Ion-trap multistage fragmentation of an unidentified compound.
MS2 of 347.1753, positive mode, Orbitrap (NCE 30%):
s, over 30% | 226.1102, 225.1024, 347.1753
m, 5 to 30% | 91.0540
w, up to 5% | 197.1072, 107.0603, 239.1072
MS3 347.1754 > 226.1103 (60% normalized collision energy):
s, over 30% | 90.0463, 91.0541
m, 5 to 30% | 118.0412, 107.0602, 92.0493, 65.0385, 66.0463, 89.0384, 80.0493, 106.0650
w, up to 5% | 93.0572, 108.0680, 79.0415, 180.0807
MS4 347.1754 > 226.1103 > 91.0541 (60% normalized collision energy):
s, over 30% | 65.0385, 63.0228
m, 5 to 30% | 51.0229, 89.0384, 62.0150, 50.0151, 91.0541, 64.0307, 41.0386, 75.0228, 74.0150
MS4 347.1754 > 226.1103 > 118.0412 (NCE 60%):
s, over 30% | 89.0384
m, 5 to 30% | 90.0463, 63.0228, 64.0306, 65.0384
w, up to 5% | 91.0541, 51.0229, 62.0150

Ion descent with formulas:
C22H23N2O2+ -(C8H9O)-> C14H14N2O+ -(C7H7N2O)-> C7H7+
C22H23N2O2+ -(C8H9O)-> C14H14N2O+ -(C6H8N2)-> C8H6O+
Precursor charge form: [M+H]+. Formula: C22H22N2O2. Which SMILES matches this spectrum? Cc1ccc(OCc2ccc(C(=O)NCc3cccnc3)cc2)cc1C.
